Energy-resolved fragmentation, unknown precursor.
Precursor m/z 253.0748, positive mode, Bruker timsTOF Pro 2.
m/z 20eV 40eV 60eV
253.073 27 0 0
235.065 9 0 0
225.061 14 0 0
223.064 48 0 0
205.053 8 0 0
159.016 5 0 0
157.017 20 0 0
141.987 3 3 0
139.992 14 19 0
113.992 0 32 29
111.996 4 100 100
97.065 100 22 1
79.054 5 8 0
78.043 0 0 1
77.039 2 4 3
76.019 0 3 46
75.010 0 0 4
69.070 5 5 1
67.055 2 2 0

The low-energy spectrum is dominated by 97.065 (C6H9O+), the high-energy spectrum by 111.996 (C5H3ClN+).
1. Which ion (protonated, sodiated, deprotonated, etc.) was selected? [M+H-H2O]+
2. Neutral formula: C12H15ClN2O3
3. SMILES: O=C(NCC1(O)CCOCC1)c1ccc(Cl)cn1
4. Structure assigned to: 5-chloro-N-[(4-hydroxyoxan-4-yl)methyl]pyridine-2-carboxamide
